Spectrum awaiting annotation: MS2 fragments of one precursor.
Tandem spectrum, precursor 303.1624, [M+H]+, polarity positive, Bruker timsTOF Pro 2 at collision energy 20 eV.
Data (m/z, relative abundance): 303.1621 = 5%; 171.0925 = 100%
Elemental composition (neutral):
C16H19FN4O
What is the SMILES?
c1ccc(C)c(-n2nccc2CN2CC(F)CC2C(N)=O)c1
What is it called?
(2S,4R)-4-fluoro-1-{[1-(2-methylphenyl)-1H-pyrazol-5-yl]methyl}pyrrolidine-2-carboxamide
